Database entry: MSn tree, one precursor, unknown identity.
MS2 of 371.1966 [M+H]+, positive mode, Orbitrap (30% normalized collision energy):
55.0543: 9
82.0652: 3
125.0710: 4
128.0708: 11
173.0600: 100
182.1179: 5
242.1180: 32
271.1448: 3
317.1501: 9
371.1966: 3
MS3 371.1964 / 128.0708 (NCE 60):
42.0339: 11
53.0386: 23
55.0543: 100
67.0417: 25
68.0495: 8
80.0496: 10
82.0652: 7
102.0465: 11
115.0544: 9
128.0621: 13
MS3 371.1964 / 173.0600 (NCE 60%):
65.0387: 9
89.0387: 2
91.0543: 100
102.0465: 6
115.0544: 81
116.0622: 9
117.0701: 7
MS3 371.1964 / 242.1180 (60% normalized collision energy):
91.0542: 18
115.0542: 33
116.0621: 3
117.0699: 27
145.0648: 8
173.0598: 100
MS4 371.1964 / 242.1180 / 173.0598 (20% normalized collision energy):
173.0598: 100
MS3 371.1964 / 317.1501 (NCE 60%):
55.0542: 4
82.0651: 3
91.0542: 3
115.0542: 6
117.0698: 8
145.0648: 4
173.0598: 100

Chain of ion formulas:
C21H27N2O4+, minus C15H17NO2 gives C6H10NO2+
C21H27N2O4+, minus C10H18N2O2 gives C11H9O2+
C21H27N2O4+, minus C6H11NO2 gives C15H16NO2+, minus C4H7N gives C11H9O2+
C21H27N2O4+, minus C4H6 gives C17H21N2O4+
So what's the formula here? C21H26N2O4. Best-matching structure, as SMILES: c1(C)cc2c(C(=O)NC3CC(N(CC(=O)O)CC4CC4)C3)coc2cc1C.
